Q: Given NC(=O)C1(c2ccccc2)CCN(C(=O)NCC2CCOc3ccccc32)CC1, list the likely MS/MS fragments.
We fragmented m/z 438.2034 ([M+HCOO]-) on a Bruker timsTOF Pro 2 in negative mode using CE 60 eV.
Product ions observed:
203.1138(16); 145.0662(100); 133.0634(8)
